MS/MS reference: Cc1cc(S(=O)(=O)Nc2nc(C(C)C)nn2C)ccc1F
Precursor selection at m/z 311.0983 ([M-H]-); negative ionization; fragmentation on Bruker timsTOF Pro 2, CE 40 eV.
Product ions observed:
# MODERATE (5–30 %)
231.105 109.046
# MAJOR (> 30 %)
311.099 295.068 213.014 173.008 139.099 138.092
